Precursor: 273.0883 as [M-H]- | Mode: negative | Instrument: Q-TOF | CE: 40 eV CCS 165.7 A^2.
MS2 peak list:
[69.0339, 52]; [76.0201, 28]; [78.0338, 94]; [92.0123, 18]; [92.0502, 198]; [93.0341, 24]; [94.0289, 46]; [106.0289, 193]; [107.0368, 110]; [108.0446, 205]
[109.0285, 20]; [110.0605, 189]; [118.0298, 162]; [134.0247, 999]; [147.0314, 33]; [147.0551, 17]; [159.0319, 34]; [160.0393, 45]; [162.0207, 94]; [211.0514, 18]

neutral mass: 274.0954
precursor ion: C14H13N2O4-
formula: C14H14N2O4
groups: amide, benzene ring
smiles: Cc1noc(C)c1CC(=O)Nc1ccc2c(c1)OCO2
